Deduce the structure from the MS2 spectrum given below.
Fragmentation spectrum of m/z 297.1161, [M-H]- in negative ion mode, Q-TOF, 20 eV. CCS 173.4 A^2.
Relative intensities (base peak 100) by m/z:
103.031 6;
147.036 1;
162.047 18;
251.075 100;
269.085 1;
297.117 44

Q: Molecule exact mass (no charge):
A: 298.1230
Q: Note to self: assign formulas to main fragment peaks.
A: 251.075 C14H8FN4-, 162.047 C8H5FN3-
Q: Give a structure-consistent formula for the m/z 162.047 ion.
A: C8H5FN3-
Q: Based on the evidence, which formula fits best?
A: C16H15FN4O
Q: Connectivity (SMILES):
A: CCOc1ncccc1CNc1ncnc2c(F)cccc12
Q: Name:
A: N-[(2-ethoxypyridin-3-yl)methyl]-8-fluoroquinazolin-4-amine
